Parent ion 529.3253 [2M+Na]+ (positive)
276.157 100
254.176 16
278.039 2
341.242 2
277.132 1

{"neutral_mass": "253.1678", "formula": "C14H23NO3", "instrument": "Bruker timsTOF Pro 2", "collision_energy": "20 eV", "ccs": "229.5"}
